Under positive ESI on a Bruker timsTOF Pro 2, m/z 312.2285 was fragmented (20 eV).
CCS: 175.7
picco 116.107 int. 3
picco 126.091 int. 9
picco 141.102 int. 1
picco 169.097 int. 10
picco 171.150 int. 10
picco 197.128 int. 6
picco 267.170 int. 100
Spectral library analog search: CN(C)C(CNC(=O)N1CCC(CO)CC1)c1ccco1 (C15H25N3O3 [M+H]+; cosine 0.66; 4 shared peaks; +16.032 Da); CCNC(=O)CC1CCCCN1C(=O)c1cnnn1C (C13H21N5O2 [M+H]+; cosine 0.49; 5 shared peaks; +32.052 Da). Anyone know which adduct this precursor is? [M+H]+. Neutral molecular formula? C16H29N3O3. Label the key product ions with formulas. 267.170 C14H23N2O3+; 171.150 C9H19N2O+; 169.097 C8H13N2O2+. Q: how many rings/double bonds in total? 4. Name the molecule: 1-[({[1-(hydroxymethyl)cyclopentyl]carbamoyl}amino)methyl]-N,N-dimethylcyclopentane-1-carboxamide. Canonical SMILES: CN(C)C(=O)C1(CNC(=O)NC2(CO)CCCC2)CCCC1.
